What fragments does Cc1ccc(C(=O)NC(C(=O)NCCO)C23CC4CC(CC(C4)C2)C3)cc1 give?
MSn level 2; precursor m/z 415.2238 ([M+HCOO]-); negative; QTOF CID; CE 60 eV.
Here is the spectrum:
308.1650|1.000 <C20H22NO2->,264.1751|0.946 <C19H22N->,277.1559|0.721 <C15H21N2O3->,369.2182|0.670 <C22H29N2O3->,282.1862|0.654 <C19H24NO->,233.1289|0.437 <C13H17N2O2->,91.0555|0.394 <C7H7->,306.1754|0.340,367.2013|0.307,291.1861|0.264 <C20H23N2->,129.0581|0.248 <C9H7N->,142.0383|0.202 <C5H6N2O3->
